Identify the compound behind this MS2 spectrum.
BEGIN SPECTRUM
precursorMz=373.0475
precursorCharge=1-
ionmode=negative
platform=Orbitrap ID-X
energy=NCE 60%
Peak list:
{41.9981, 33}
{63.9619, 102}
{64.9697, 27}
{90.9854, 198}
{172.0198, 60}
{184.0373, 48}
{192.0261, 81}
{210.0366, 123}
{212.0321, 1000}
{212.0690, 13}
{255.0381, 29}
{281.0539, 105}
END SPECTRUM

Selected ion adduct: [M-H]-. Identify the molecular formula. C15H13F3N2O4S. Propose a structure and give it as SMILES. O=C(c1cc2cccc(C(F)(F)F)c2[nH]c1=O)N1CCS(=O)(=O)CC1.
